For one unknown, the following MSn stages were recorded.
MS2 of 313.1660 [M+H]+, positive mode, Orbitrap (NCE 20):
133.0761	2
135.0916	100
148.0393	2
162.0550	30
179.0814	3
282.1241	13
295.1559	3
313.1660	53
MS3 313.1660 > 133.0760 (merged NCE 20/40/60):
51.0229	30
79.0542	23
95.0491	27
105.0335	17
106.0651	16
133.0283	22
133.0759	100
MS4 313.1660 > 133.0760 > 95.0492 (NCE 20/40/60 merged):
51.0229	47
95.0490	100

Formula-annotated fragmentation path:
C17H21N4O2+ -(C9H12N2O2)-> C8H9N2+
- What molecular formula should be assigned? C17H20N4O2
- Best-matching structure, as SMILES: CNC(=O)c1cccc(C(=O)N2CCCCC2c2ccn[nH]2)c1
